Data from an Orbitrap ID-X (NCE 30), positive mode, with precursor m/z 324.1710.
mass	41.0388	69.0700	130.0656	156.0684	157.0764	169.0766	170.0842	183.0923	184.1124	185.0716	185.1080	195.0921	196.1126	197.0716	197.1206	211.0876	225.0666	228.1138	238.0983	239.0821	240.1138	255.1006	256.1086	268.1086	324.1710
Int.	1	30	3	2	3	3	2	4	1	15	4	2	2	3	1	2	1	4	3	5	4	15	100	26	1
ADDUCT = [M+H]+
CANDIDATE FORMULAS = C12H21N9S (-1.0 ppm), C19H21N3O2 (+1.1 ppm), C14H24F3N3S (-1.8 ppm), C9H19F2N9O2 (+2.3 ppm), C16H22FN3O3 (-2.5 ppm); 15 CHNOPSFCl formulas within 5 ppm
FORMULA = C19H21N3O2
FRAGMENTS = 268.1086 C15H14N3O2+; 256.1086 C14H14N3O2+; 255.1006 C14H13N3O2+; 185.0716 C11H9N2O+; 69.0700 C5H9+
DIAGNOSTIC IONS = 130.0656 = indolylmethyl (quinolinium)
CLASS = Amino acids, peptides, and analogues
SMILES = C=CC(C)(C)c1[nH]c2ccccc2c1C=C1NC(=O)C(C)NC1=O
NAME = neoechinulin A
MAIN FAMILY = Trichocomaceae
